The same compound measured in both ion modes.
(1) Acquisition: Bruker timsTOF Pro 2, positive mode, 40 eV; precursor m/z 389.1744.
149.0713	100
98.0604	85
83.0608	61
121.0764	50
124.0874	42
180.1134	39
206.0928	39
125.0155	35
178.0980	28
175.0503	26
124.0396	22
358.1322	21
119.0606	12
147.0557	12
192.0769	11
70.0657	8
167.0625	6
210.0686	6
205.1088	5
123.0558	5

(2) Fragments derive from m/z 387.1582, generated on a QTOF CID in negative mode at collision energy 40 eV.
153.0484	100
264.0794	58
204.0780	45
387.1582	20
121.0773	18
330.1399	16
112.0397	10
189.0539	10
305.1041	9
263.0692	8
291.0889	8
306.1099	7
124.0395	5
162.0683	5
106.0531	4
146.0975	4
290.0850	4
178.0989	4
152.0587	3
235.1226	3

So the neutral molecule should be 388.1671 from 389.1744 as [M+H]+, 388.1655 from 387.1582 as [M-H]-.
formula: C20H25ClN4O2
fragments: from the [M+H]+ precursor, 149.0713 C8H9N2O+, 124.0874 C6H10N3+, 121.0764 C7H9N2+, 98.0604 C5H8NO+, 83.0608 C4H7N2+
smiles: CN1C(=O)CC(C(=O)NCC(C)(C)c2cccc(Cl)c2)C1c1nccn1C
